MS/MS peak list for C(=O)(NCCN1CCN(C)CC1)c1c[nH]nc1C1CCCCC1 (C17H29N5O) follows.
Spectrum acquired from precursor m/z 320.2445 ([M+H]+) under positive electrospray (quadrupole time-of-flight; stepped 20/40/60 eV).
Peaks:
109.040 63
127.123 77
131.061 88
132.081 57
159.092 274
177.103 447
220.145 999
320.245 822
CCS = 181.2
